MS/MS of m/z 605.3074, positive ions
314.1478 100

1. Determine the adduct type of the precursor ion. [2M+Na]+
2. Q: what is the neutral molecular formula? C15H21N3O3
3. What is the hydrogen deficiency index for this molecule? 7
4. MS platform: Bruker timsTOF Pro 2
5. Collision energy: 40 eV
6. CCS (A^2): 240.7
